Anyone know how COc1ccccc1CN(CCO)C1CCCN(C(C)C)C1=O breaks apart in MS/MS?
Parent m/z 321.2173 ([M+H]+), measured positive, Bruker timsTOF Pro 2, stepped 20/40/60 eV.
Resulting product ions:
# WEAK (below 5%)
65.039 / 112.112
# MEDIUM (5-30%)
93.070 / 199.144
# STRONG (above 30% of base peak)
91.055 / 121.065 / 321.218
